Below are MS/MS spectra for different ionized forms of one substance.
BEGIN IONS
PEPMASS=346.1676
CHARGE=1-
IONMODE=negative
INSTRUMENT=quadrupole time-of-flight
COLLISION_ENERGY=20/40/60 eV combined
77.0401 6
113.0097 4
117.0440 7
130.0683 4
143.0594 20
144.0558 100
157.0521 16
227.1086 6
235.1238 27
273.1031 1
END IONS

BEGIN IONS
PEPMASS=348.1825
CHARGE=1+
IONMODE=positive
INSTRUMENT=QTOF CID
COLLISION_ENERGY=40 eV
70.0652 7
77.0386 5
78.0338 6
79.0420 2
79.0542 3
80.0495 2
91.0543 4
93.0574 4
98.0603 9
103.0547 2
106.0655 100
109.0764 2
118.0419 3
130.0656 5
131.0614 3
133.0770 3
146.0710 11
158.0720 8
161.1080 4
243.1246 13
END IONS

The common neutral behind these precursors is 347.1749 from 346.1676 as [M-H]-, 347.1752 from 348.1825 as [M+H]+.
- Formula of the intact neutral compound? C20H21N5O
- Peak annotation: from the [M+H]+ precursor, 243.1246 C13H15N4O+; 158.0720 C9H8N3+; 146.0710 C8H8N3+; 106.0655 C7H8N+; 98.0603 C5H8NO+
- Structure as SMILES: CC(c1cccnc1)N(C(=O)Cn1cc(-c2ccccc2)nn1)C1CC1
